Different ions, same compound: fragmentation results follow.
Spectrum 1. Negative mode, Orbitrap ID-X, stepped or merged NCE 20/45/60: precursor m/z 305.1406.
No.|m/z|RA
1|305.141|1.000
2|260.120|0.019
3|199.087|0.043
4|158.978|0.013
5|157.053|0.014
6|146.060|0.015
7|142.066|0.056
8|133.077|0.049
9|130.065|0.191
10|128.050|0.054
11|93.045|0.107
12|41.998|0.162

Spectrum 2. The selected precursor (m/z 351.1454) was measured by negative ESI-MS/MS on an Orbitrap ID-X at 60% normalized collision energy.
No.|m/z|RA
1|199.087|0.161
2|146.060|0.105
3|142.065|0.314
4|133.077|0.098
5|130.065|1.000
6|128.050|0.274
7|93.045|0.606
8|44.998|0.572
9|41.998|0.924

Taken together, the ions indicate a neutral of 306.1479 from 305.1406 as [M-H]-, 306.1472 from 351.1454 as [M+HCOO]-.
Which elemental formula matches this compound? C18H18N4O
Note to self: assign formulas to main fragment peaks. from the [M+HCOO]- precursor, 142.065 C10H8N-, 130.065 C9H8N-, 128.050 C9H6N-, 93.045 C5H5N2-, 41.998 CNO-
Structure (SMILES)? O=C(Cc1c[nH]c2ccccc12)NC1CN(c2ccccn2)C1
